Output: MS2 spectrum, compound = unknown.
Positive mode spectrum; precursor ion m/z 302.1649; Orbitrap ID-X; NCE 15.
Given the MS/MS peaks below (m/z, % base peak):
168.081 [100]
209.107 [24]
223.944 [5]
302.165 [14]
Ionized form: [M+H]+
Which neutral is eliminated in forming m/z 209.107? C6H7N
Proposed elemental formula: C20H19N3
Groups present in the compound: aniline nitrogen, benzene ring
Connectivity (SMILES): CC(=NN(c1ccccc1)c1ccccc1)c1ccc(N)cc1
